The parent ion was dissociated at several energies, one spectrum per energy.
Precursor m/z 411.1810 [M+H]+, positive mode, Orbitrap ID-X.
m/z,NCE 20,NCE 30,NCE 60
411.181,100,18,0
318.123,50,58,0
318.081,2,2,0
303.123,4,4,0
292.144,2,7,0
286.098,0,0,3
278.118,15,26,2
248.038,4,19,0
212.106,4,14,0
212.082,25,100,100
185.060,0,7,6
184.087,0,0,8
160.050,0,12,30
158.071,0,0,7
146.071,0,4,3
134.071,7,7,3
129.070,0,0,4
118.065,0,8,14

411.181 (C25H23N4O2+) dominates at low energy and 212.082 (C12H10N3O+) at high energy.
FRAGMENTS: 318.123 C19H16N3O2+; 278.118 C18H16NO2+; 212.082 C12H10N3O+; 118.065 C8H8N+
FORMULA: C25H22N4O2
SMILES: n12c(nc3ccccc31)NC(C)=C(C(=O)Nc1ccccc1)C2c1ccccc1OC
